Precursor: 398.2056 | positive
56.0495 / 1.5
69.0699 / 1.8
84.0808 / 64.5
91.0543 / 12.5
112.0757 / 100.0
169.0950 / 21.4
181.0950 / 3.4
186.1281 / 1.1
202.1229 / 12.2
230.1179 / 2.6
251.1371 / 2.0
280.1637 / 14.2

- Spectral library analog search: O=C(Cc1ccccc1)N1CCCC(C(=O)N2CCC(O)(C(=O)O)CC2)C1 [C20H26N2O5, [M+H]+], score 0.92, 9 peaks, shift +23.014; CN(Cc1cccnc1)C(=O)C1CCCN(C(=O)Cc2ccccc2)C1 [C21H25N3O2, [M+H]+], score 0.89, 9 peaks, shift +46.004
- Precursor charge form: [M+H]+
- Suggest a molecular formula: C20H26F3N3O2
- Which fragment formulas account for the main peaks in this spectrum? 280.1637 C12H21F3N3O+, 169.0950 C6H12F3N2+, 112.0757 C6H10NO+, 91.0543 C7H7+, 84.0808 C5H10N+
- Characteristic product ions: 91.0543 = benzyl/tropylium, 84.0808 = tetrahydropyridinium (piperidine type)
- RDB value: 8
- Write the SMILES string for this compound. O=C(Cc1ccccc1)N1CCCC(C(=O)N2CCN(CC(F)(F)F)CC2)C1
- Instrument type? Orbitrap ID-X
- Collision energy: NCE 45
